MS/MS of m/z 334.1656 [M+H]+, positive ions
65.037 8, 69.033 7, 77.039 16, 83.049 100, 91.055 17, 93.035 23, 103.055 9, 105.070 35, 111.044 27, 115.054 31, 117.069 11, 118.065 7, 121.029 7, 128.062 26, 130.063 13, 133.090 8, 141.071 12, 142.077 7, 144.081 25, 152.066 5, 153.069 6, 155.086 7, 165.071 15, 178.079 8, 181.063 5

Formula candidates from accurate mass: C18H23NO5 (+2.1 ppm), C12H24N5O4P (+5.2 ppm), C11H26ClF2N5S (+5.3 ppm), C8H25Cl2N9O (+7.2 ppm), C9H22F3N7OS (+7.4 ppm); 35 CHNOPSFCl formulas within 10 ppm
Provide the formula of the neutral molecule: C18H23NO5
Putative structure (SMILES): Cc1ccccc1C1CN(C(=O)C2=CC(O)C(O)C(O)C2)CCO1
Instrument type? Bruker timsTOF Pro 2
Energy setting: 60 eV
Collision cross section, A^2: 179.4
